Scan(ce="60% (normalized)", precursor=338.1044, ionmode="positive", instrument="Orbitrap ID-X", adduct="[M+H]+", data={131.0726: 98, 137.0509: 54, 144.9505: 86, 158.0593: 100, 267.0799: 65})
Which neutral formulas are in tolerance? C10H20N5O4PS (-0.7 ppm), C17H12FN5O2 (-1.1 ppm), C12H21ClN3O4P (+3.9 ppm), C12H15F4N5S (-3.9 ppm), C11H18Cl2FN7 (-4.0 ppm); 39 CHNOPSFCl formulas within 5 ppm
What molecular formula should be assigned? C17H12FN5O2
